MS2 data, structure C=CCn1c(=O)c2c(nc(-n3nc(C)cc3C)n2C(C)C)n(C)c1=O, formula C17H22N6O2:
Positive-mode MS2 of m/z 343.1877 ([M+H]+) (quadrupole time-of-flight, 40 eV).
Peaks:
- tall, 30-100%: 260.1020 163.0986 217.0965 190.1095 301.1408 149.0831 134.0722 189.1014
- medium, 5-30%: 274.1300 177.0774 107.0614 219.0754
Collision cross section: 185.9
